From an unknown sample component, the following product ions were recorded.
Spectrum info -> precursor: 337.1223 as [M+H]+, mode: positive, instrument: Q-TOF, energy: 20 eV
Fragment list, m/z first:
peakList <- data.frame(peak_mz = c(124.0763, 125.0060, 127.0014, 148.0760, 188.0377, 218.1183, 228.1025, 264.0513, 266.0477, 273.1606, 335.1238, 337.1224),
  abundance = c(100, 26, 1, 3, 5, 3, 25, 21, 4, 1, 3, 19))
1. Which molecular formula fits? C16H20N2O4S
2. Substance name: N,N-dimethyl-5-[(2,3,4,5-tetrahydro-1,4-benzoxazepin-4-yl)methyl]furan-2-sulfonamide
3. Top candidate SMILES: CN(C)S(=O)(=O)c1ccc(CN2CCOc3ccccc3C2)o1
